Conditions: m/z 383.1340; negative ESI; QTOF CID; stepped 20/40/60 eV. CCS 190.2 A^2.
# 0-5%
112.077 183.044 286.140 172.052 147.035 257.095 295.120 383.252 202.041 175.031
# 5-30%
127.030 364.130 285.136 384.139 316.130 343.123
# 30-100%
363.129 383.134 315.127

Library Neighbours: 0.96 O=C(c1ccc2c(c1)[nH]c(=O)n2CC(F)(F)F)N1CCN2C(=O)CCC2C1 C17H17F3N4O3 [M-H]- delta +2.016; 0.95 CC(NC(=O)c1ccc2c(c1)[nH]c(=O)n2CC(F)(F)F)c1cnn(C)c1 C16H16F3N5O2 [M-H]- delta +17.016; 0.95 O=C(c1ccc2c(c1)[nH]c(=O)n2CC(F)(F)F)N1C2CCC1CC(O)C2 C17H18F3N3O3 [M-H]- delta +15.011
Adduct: [M-H]-
Formula: C17H19F3N4O3
Fragments: 363.129 C17H17F2N4O3-, 343.123 C17H16FN4O3-, 127.030 C8H3N2-
Neutral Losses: FH (hydrogen fluoride) to 363.129
Smiles: CNC(=O)C1(C)CCN(C(=O)c2ccc3c(c2)[nH]c(=O)n3CC(F)(F)F)C1
